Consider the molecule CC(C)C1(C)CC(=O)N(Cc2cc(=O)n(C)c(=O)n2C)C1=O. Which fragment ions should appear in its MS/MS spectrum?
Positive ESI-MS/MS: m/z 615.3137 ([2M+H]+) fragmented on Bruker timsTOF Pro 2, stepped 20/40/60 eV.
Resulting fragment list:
# mz|intensity %|annotation
111.081|3.4|C7H11O+
113.071|12.8|C5H9N2O+
223.145|8.5|
251.140|3.2|C13H19N2O3+
308.162|100.0|C15H22N3O4+
Collision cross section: 235.4
